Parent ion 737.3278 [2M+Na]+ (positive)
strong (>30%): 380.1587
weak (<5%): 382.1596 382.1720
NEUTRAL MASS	357.1689
FORMULA	C19H23N3O4
FRAGMENTS	380.1587 C19H23N3NaO4+
INSTRUMENT	Bruker timsTOF Pro 2
COLLISION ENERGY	20 eV
CCS	275.8
